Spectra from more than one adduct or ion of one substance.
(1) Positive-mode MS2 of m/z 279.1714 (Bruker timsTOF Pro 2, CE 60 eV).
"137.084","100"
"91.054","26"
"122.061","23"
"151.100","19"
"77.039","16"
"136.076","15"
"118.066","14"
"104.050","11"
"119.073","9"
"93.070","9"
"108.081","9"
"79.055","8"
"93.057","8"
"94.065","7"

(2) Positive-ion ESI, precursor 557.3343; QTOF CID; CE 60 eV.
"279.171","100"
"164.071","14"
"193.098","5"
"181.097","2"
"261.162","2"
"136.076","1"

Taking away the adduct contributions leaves 278.1641 from 279.1714 as [M+H]+; 278.1635 from 557.3343 as [2M+H]+.
Suggest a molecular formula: C15H22N2O3
Assign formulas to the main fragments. from the [2M+H]+ precursor, 279.171 C15H23N2O3+, 193.098 C10H13N2O2+, 164.071 C9H10NO2+
Propose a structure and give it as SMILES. CC(C)c1cc(C(=O)N2CCC(O)C2(C)C)cc(O)n1
Which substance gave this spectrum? 4-(3-hydroxy-2,2-dimethylpyrrolidine-1-carbonyl)-6-(propan-2-yl)pyridin-2-ol
